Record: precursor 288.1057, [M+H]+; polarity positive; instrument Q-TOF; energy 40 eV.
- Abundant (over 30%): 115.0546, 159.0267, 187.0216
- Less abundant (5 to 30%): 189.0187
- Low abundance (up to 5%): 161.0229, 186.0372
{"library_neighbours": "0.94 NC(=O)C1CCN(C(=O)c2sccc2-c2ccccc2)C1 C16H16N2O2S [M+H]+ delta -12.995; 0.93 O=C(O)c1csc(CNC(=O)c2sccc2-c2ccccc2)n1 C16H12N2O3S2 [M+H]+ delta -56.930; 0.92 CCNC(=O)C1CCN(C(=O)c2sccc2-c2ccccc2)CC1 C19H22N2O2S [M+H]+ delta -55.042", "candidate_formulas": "C10H16F3NO5 (+1.3 ppm), C16H17NO2S (+1.5 ppm), C9H14FN7OS (+6.8 ppm), C8H22ClN5S2 (-7.3 ppm), C8H13F4N5O2 (-7.4 ppm); 33 CHNOPSFCl formulas within 10 ppm", "formula": "C16H17NO2S", "smiles": "s1cc(C(=O)NC2CCCOC2)c(-c2ccccc2)c1"}
